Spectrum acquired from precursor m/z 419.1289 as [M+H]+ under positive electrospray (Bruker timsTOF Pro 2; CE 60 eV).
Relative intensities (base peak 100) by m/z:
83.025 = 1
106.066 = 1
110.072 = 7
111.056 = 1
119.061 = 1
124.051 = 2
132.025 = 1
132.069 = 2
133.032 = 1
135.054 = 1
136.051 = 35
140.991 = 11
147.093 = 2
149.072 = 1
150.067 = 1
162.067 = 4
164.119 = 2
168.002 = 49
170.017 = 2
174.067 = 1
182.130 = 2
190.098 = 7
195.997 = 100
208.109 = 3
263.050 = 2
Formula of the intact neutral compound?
C20H20ClFN4O3
Putative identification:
3-(2-chloro-6-fluorophenyl)-5-methyl-N-[1-methyl-3-(oxan-3-yl)-1H-pyrazol-5-yl]-1,2-oxazole-4-carboxamide
Assigned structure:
Cc1onc(-c2c(F)cccc2Cl)c1C(=O)Nc1cc(C2CCCOC2)nn1C
